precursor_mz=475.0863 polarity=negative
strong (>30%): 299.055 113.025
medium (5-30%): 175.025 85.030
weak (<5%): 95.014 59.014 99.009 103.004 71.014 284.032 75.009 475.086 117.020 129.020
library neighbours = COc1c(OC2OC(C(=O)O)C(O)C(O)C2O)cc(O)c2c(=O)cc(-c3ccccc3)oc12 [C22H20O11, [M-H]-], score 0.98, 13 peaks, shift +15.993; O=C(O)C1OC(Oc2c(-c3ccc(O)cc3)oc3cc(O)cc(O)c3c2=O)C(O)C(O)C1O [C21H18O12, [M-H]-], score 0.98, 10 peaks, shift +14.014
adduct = [M-H]-
formula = C22H20O12
class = Flavonoids / Flavonoid glycosides
smiles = COc1c(OC2OC(C(=O)O)C(O)C(O)C2O)cc2oc(-c3ccccc3O)cc(=O)c2c1O
instrument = Orbitrap ID-X
collision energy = NCE 20%
